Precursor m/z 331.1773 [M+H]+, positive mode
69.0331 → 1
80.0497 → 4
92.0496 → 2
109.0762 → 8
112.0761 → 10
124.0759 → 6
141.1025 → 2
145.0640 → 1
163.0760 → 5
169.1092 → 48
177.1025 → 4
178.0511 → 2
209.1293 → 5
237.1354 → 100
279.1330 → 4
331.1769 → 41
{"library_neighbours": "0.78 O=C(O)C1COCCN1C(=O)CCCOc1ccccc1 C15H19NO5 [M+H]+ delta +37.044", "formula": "C17H22N4O3", "fragments": "237.1354 C11H17N4O2+; 169.1092 C7H13N4O+; 112.0761 C6H10NO+", "smiles": "COC1CN(C(=O)CCCOc2ccccc2)CC1c1c[nH]nn1", "instrument": "Bruker timsTOF Pro 2", "collision_energy": "20 eV", "ccs": "181.9"}
